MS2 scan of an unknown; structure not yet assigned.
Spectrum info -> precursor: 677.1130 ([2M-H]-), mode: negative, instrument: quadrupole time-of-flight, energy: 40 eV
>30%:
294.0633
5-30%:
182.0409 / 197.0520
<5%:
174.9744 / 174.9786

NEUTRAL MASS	339.0599
FRAGMENTS	294.0633 C14H16NO2S2-; 182.0409 C9H10O2S-
FORMULA	C15H17NO4S2
RDBE	8
GROUPS	carboxylic acid, sulfonamide, benzene ring, thiophene
SMILES	CC(C)(C(=O)O)c1ccc(S(=O)(=O)NCc2cccs2)cc1
